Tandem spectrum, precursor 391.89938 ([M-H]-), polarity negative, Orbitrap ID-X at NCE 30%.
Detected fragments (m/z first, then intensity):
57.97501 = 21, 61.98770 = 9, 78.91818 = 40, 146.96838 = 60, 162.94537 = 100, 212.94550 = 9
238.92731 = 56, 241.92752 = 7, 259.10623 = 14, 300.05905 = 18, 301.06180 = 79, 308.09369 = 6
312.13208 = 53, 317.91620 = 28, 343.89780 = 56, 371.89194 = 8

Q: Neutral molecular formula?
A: C11H9BrFN3OS3
Q: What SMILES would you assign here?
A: CSc1nsc(SCC(=O)Nc2ccc(Br)cc2F)n1
Q: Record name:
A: N-(4-bromo-2-fluorophenyl)-2-{[3-(methylsulfanyl)-1,2,4-thiadiazol-5-yl]sulfanyl}acetamide
